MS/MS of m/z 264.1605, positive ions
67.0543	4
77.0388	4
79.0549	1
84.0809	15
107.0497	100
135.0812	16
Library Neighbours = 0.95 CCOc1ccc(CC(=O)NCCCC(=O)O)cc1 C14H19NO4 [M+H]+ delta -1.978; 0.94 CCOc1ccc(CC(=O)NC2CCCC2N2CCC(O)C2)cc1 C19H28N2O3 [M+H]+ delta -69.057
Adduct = [M+H]+
Candidate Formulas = C8H21N7OS (+1.5 ppm), C15H21NO3 (+4.1 ppm), C12H25NO3S (-8.7 ppm), C8H18FN7O2 (+10.0 ppm); 10 CHNOPSFCl formulas within 10 ppm
Formula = C15H21NO3
Fragments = 135.0812 C9H11O+; 107.0497 C7H7O+; 84.0809 C5H10N+; 77.0388 C6H5+; 67.0543 C5H7+
Smiles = CCOc1ccc(CC(=O)NCC2(O)CCC2)cc1
Instrument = Bruker timsTOF Pro 2
Collision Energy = 40 eV
Ccs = 167.0
